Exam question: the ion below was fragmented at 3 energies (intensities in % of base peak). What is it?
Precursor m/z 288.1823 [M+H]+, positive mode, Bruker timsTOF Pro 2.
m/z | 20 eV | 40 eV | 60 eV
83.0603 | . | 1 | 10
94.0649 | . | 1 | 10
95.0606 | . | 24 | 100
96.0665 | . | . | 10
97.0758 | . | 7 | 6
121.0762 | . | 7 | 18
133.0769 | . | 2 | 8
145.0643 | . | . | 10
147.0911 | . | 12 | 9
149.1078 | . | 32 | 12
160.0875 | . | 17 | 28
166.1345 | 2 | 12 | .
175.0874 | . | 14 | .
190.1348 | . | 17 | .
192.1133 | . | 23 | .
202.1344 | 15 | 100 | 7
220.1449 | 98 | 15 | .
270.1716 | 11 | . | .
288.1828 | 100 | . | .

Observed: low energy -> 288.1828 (C15H22N5O+) base peak; high energy -> 95.0606 (C5H7N2+) base peak.
FRAGMENTS: 270.1716 C15H20N5+, 220.1449 C12H18N3O+, 202.1344 C12H16N3+, 192.1133 C10H14N3O+, 190.1348 C11H16N3+, 175.0874 C10H11N2O+, 166.1345 C9H16N3+, 160.0875 C9H10N3+
FORMULA: C15H21N5O
SMILES: Cc1cc(C2CCCN(C(=O)CCn3ccnc3)C2)n[nH]1
